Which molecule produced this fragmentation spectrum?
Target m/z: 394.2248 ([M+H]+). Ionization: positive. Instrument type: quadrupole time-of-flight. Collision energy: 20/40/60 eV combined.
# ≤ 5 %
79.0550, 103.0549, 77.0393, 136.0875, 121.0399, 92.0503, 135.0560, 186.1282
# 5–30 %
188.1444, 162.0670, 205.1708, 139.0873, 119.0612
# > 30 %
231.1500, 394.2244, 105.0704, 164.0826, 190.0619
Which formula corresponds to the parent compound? C22H27N5O2. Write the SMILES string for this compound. Cn1nc(-c2ccco2)cc1NC(=O)NC1CCN(CCc2ccccc2)CC1.
